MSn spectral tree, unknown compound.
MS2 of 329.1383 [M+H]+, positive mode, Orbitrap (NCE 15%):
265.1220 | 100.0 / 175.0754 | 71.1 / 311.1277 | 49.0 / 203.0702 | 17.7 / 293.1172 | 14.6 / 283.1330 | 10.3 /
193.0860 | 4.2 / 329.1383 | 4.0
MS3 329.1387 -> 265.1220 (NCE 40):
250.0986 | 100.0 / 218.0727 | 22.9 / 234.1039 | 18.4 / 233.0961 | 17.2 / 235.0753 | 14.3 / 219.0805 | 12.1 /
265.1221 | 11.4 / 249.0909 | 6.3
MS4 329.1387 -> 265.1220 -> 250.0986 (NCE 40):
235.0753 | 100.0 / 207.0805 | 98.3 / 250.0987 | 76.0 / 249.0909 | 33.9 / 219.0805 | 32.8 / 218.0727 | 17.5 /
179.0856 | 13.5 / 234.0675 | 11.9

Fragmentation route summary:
C19H21O5+ -(CH4O3)-> C18H17O2+ -(CH3)-> C17H14O2+
FORMULA	C19H20O5
SMILES	C(=O)(O)CCC(C(=O)c1ccccc1OC)c1ccccc1OC
